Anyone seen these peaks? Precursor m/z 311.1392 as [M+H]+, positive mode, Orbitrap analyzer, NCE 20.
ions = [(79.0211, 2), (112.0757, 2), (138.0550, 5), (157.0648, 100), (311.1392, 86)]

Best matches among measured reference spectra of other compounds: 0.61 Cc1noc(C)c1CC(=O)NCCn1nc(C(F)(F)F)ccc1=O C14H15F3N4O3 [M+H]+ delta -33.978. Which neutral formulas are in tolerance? C18H18N2O3 (+0.6 ppm), C16H20F2N2S (+1.3 ppm), C15H22ClF3O (+2.6 ppm); 21 CHNOPSFCl formulas within 5 ppm. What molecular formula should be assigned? C18H18N2O3. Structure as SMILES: Cc1noc(C)c1CC(=O)NCc1ccc(-c2ccoc2)cc1.
